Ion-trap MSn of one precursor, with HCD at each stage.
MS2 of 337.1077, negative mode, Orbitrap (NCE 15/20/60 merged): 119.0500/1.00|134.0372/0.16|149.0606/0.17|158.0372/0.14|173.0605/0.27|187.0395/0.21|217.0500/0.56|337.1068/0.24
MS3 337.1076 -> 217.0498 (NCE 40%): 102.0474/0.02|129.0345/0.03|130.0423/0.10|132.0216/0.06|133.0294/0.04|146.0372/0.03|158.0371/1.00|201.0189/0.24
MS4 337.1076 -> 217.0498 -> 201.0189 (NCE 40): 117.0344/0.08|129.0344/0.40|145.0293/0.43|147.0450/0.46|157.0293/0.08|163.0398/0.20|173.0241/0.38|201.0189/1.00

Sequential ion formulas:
C20H17O5- -(C8H8O)-> C12H9O4- -(CH4)-> C11H5O4-
ADDUCT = [M-H]-
FORMULA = C20H18O5
NP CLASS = Shikimates and Phenylpropanoids; Diarylheptanoids; Linear diarylheptanoids
SMILES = COc1cc(C=CC(=O)CC(=O)C=Cc2ccc(O)cc2)ccc1O
NAME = Demethoxycurcumin
REPORTED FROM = Curcuma longa, Etlingera elatior, among others
